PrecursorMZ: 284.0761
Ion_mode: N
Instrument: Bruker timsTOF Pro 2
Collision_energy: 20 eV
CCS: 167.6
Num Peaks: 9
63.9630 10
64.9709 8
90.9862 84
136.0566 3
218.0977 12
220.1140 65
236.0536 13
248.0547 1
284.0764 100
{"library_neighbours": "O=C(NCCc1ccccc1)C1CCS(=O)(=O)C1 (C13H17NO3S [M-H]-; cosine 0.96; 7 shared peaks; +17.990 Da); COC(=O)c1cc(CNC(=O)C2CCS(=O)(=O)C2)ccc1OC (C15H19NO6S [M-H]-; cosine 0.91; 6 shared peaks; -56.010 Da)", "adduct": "[M-H]-", "formula": "C13H16FNO3S", "precursor_ion": "C13H15FNO3S-", "fragments": "220.1140 C13H15FNO-; 218.0977 C13H13FNO-; 90.9862 C2H3O2S-; 64.9709 HO2S-; 63.9630 O2S-", "name": "N-[(4-fluoro-3-methylphenyl)methyl]-1,1-dioxo-1lambda6-thiolane-3-carboxamide", "smiles": "Cc1cc(CNC(=O)C2CCS(=O)(=O)C2)ccc1F"}
